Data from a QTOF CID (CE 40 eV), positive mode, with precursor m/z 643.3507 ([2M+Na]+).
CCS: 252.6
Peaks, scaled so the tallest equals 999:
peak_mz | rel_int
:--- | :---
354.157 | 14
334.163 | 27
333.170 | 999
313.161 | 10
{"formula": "C15H23FN4O2", "rdbe": "6"}
